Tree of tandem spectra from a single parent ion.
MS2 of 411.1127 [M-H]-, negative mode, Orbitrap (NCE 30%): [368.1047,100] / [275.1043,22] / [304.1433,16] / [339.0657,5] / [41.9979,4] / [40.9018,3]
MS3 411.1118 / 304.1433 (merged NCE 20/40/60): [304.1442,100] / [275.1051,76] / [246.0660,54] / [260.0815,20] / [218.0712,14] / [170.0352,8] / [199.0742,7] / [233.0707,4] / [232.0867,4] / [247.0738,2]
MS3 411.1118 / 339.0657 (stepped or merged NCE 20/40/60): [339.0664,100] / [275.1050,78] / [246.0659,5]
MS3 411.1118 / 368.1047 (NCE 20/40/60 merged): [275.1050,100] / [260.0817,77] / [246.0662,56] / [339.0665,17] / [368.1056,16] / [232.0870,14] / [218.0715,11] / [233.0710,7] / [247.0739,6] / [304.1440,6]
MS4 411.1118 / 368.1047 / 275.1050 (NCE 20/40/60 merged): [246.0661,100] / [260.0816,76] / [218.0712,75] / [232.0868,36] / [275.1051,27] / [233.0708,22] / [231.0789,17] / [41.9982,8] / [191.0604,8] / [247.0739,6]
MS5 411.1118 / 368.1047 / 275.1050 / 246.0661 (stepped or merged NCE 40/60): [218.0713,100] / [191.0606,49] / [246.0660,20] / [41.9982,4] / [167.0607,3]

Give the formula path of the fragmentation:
C20H19N4O4S-, minus CHNO3S gives C19H18N3O-
C20H19N4O4S-, minus CHNO gives C19H18N3O3S-
{"formula": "C20H20N4O4S", "class": "Benzimidazoles", "name": "3-[(1,3-DIETHYL-2-OXO-2,3-DIHYDRO-1H-1,3-BENZIMIDAZOL-5-YL)AMINO]-1,1-DIOXO-1H-1-BENZOTHIOPHENE-2-CARBOXAMIDE", "smiles": "CCn1c(=O)n(CC)c2cc(NC3=C(C(N)=O)S(=O)(=O)c4ccccc43)ccc21"}
